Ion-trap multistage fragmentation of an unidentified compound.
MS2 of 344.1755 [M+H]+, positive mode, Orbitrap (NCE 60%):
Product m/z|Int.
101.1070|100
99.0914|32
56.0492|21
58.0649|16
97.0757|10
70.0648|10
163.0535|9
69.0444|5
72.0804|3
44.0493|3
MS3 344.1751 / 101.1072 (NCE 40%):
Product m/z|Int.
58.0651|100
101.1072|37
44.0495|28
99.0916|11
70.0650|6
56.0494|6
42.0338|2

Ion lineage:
C14H26N5O3S+, minus C9H13N3O3S gives C5H13N2+
1. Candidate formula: C14H25N5O3S
2. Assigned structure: CN1CCN(S(=O)(=O)NC2CC(Cn3cccn3)CC2O)CC1
